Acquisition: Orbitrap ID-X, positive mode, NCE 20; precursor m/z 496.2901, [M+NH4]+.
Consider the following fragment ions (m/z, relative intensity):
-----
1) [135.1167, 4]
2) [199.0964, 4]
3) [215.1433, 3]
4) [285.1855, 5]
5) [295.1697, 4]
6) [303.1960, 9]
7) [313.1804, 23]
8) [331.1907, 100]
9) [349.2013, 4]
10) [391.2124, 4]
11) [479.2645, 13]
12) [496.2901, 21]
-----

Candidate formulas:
C27H37ClF2N2O (+0.1 ppm), C26H38O8 (-0.8 ppm), C27H39FO4S (+2.0 ppm); 78 CHNOPSFCl formulas within 5 ppm
Formula:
C26H38O8
Ion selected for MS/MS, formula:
C26H42NO8+
Interpreted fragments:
479.2645 C26H39O8+, 331.1907 C20H27O4+, 313.1804 C20H25O3+
Which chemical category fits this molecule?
Organoheterocyclic compounds > Naphthopyrans
SMILES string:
CC(=O)OC1C(OC(=O)C(C)C)C2(C)OC3(CCC2(C)C2CCCC4(CO4)C12C)COC(=O)C3
